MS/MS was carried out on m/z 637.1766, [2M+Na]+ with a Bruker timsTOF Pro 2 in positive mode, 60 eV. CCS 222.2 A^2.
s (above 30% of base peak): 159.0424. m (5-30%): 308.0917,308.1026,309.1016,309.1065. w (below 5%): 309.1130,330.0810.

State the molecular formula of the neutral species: C15H12F3N3O.
